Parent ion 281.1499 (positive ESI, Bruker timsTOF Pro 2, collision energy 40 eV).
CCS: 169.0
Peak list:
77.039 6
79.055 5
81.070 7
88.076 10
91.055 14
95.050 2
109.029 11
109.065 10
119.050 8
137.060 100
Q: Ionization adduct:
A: [M+H]+
Q: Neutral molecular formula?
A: C14H20N2O4
Q: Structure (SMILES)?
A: CC(C)c1ccoc1C(=O)NCC(=O)N1CCOCC1
